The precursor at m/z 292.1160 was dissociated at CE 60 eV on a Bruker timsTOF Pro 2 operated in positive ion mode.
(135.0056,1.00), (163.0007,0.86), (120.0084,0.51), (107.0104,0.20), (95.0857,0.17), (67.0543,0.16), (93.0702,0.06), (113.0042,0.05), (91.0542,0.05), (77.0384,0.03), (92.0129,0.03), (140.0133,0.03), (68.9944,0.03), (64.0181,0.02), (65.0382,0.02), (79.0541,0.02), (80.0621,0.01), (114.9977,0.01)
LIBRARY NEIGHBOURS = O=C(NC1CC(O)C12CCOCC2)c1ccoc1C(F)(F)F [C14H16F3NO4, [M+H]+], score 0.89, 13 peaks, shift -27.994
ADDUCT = [M+H]+
NEUTRAL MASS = 291.1082
FORMULA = C13H16F3NO3
FRAGMENTS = 163.0007 C6H2F3O2+; 135.0056 C5H2F3O+; 120.0084 C6H2NO2+; 107.0104 C4H2F3+; 95.0857 C7H11+
SMILES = O=C(NCC1CCCCC1O)c1ccoc1C(F)(F)F
